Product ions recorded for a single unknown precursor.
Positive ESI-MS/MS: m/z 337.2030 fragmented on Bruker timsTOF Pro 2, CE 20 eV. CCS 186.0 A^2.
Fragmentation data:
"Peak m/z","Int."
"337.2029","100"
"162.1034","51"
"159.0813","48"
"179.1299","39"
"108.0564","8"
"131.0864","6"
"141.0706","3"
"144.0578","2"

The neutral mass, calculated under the [M+H]+ assumption, is 337.2030 - 1.0073 = 336.1957 Da.
Tolerance 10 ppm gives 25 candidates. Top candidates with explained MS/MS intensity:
C17H25FN4O2 -1.3 ppm, 100%
C20H24N4O +2.1 ppm, 100%
C13H21FN10 +6.7 ppm, 100%
Coverage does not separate C20H24N4O from C13H21FN10; the formula is C20H24N4O (+2.1 ppm, RDBE 11).
Reading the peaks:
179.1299 C9H15N4+, loss of C11H10O
162.1034 C9H12N3+, loss of C11H13NO
159.0813 C11H11O+, loss of C9H14N4
141.0706 C11H9+, loss of C9H16N4O
131.0864 C10H11+, loss of C10H14N4O
108.0564 C5H6N3+, loss of C15H19NO
Fragment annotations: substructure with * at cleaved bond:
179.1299 *NC1CCN(c2ncccn2)CC1
162.1034 *C1CCN(c2ncccn2)CC1
159.0813 *C(=O)C1CC1c1ccccc1C
131.0864 *C1CC1c1ccccc1C
Structure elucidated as C(=O)(NC1CCN(c2ncccn2)CC1)C1CC1c1ccccc1C; its formula is C20H24N4O.
